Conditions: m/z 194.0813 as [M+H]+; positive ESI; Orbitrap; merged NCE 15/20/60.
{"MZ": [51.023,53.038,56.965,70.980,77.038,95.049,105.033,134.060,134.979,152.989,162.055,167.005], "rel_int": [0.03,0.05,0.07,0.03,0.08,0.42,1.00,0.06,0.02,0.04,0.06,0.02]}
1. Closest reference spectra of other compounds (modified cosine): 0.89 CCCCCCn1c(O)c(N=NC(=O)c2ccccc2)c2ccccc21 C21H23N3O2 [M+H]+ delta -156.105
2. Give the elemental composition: C10H11NO3
3. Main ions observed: 162.055 C9H8NO2+; 134.060 C8H8NO+; 105.033 C7H5O+; 77.038 C6H5+
4. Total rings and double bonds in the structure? 6
5. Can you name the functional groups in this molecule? carboxylic acid, amide, benzene ring
6. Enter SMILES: CC(NC(=O)c1ccccc1)C(=O)O
7. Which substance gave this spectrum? N-Benzoyl-DL-alanine
